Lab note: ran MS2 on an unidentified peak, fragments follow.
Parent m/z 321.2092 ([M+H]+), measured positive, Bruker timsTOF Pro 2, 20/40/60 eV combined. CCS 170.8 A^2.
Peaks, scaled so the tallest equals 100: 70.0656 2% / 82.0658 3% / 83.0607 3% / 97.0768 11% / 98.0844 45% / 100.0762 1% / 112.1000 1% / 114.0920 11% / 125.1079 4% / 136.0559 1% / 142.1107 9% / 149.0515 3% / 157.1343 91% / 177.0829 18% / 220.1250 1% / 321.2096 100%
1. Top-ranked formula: C17H25FN4O
2. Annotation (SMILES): CCn1c(CN2CCN(CCOC)CC2)nc2cc(F)ccc21
